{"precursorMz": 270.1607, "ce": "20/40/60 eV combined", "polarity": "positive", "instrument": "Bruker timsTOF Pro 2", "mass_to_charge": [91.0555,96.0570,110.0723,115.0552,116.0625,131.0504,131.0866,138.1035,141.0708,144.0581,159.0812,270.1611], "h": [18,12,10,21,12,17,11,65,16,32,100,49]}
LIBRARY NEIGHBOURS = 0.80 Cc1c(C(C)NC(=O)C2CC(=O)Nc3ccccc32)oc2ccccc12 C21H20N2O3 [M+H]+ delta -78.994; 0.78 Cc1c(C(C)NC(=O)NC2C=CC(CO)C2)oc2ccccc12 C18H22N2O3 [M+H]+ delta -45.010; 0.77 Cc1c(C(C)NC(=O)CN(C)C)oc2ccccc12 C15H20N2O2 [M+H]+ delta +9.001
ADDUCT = [M+H]+
FORMULA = C16H19N3O
DIAGNOSTIC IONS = 91.0555 = benzyl/tropylium
SMILES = CCn1cc(NC(C)C2=Cc3ccccc3OC2)cn1
